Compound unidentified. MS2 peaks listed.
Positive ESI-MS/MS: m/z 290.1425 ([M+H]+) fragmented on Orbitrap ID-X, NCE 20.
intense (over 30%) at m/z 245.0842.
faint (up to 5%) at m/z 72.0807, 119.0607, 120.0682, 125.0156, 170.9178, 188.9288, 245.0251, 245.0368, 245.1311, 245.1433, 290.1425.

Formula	C16H20ClN3
Smiles	CN(C)CCN(Cc1ccc(Cl)cc1)c1ccccn1
Name	Chloropyramine
